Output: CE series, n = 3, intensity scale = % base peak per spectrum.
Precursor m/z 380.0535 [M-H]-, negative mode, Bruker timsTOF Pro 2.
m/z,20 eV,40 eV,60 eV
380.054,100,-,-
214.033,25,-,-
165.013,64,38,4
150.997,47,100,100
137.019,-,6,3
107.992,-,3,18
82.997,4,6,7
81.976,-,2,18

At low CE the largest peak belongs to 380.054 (C19H14N3O2S2-); by high CE, 150.997 (C6H3N2OS-) is largest.
Q: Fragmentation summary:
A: 214.033 C12H8NOS-; 165.013 C7H5N2OS-; 150.997 C6H3N2OS-; 107.992 C5H2NS-
Q: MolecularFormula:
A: C19H15N3O2S2
Q: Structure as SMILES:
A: O=c1c2sccc2ncn1CC(=O)NC(c1ccccc1)c1cccs1
